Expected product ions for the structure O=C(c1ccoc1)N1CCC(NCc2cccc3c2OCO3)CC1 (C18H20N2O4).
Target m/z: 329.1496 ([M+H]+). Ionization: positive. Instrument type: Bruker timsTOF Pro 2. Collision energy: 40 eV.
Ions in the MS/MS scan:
77.039|9% C6H5+
79.054|7% C6H7+
95.013|4% C5H3O2+
105.034|3% C7H5O+
135.045|100% C8H7O2+
